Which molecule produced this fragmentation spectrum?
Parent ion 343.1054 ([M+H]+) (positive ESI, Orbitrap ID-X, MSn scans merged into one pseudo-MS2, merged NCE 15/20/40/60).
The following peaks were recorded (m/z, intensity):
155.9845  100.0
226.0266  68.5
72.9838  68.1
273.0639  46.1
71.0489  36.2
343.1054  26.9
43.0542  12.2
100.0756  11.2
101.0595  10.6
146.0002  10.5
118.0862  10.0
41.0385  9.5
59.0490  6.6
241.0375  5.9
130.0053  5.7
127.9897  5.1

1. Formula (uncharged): C15H19ClN2O5
2. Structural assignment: COC(=O)CCCNC(=O)c1cnc(OC2CCOC2)c(Cl)c1
